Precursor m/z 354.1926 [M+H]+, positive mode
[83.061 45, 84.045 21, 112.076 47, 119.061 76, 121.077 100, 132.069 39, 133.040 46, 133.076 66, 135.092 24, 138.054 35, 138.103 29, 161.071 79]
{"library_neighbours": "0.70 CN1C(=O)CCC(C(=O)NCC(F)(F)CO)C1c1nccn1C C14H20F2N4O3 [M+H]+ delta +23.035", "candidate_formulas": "C19H23N5O2 (+0.4 ppm), C13H29Cl2N7 (-2.3 ppm), C16H29F2NO3S (+4.8 ppm), C11H28ClN9S (-6.7 ppm); 33 CHNOPSFCl formulas within 10 ppm", "formula": "C19H23N5O2", "fragments": "161.071 C9H9N2O+; 121.077 C7H9N2+; 119.061 C7H7N2+", "smiles": "CCN1C(=O)CC(C(=O)Nc2cccnc2C2CC2)C1c1nccn1C", "instrument": "Bruker timsTOF Pro 2", "collision_energy": "60 eV", "ccs": "191.3"}
